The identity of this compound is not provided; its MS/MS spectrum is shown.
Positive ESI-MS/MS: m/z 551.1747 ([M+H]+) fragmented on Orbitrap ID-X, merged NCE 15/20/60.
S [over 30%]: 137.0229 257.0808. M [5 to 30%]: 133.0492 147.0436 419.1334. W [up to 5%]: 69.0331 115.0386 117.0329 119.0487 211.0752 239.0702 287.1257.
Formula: C26H30O13
Class: Flavonoids
Name: Isoliquiritin apioside
Smiles: O=C(C=Cc1ccc(OC2OC(CO)C(O)C(O)C2OC2OCC(O)(CO)C2O)cc1)c1ccc(O)cc1O
Main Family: Fabaceae
